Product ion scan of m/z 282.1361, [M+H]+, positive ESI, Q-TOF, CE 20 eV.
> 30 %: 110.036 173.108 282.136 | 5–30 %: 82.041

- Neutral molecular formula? C15H15N5O
- Note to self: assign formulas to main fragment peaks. 173.108 C11H13N2+; 110.036 C4H4N3O+; 82.041 C3H4N3+
- Suggested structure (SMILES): N#CC1CN(C(=O)Cc2nc[nH]n2)CC1c1ccccc1
